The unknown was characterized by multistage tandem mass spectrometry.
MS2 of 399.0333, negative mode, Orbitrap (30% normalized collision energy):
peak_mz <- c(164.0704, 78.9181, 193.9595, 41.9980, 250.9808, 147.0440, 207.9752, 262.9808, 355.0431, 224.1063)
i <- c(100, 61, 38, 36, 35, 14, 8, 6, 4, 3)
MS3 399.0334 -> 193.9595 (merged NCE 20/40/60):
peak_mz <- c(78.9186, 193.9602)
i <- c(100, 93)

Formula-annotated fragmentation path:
C19H16BrN2O3- -(C11H11NO3)-> C8H5BrN-
1. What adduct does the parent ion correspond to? [M-H]-
2. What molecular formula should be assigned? C19H17BrN2O3
3. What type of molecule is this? Organic acids and derivatives > Carboxylic acids and derivatives > Amino acids, peptides, and analogues
4. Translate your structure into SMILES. O=C(Cn1ccc2c(Br)cccc21)NC(Cc1ccccc1)C(=O)O
